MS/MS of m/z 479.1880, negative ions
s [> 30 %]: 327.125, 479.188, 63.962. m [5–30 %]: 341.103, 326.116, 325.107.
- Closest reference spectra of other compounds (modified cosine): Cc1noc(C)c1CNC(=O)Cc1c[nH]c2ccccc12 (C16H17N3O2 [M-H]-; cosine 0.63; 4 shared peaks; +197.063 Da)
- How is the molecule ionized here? [M-H]-
- Formula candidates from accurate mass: C20H30F6O6 (+1.3 ppm), C25H34Cl2N2O3 (+1.3 ppm), C24H28N6O3S (+1.9 ppm), C20H28N6O8 (-3.3 ppm); 141 CHNOPSFCl formulas within 5 ppm
- Which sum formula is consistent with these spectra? C24H28N6O3S
- Give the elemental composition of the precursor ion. C24H27N6O3S-
- Which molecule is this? Sulfatinib
- 2D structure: Cc1cc2cc(Oc3ccnc(Nc4cccc(CS(=O)(=O)NCCN(C)C)c4)n3)ccc2[nH]1
- Instrument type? Orbitrap ID-X
- CE: NCE 20%
